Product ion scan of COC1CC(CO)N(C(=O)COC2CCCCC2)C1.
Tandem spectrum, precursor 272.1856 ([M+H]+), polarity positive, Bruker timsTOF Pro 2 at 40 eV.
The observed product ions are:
strong (>30%): 82.0653 [C5H8N+] 100.0760 [C5H10NO+] 114.0917 [C6H12NO+] 172.0967 [C8H14NO3+]
medium (5-30%): 80.0496 [C5H6N+] 83.0857 [C6H11+] 132.1024 [C6H14NO2+]
CCS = 166.8
